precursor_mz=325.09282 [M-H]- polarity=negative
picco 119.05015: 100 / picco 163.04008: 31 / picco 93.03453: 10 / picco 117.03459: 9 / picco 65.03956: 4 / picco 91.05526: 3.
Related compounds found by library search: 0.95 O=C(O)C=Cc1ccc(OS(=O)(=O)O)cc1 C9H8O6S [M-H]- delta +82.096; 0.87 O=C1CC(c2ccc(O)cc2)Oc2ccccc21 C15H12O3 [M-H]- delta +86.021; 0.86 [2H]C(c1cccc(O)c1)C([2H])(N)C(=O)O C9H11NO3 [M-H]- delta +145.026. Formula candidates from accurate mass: C17H15FN4S (-0.2 ppm), C15H18O8 (-0.2 ppm), C13H20F2O5S (+0.4 ppm); 33 CHNOPSFCl formulas within 5 ppm. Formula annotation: C15H18O8. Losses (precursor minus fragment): C6H10O5 (an anhydrohexose) to 163.04008. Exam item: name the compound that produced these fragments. Melilotoside. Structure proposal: O=C(O)C=Cc1ccccc1OC1OC(CO)C(O)C(O)C1O. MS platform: Orbitrap ID-X, MSn scans merged into one pseudo-MS2. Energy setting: merged NCE 15/20/40/60.
